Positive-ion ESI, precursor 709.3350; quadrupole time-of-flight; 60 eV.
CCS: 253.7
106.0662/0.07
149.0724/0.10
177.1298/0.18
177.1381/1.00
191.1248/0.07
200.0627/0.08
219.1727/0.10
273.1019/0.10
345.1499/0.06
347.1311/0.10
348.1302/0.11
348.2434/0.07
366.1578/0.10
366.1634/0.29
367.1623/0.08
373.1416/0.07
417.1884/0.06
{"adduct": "[2M+Na]+", "formula": "C19H25N3OS", "fragments": "149.0724 C8H9N2O+, 106.0662 C7H8N+", "smiles": "O=C(NCc1csc2ccccc12)N1CCCC(N2CCCC2)C1"}
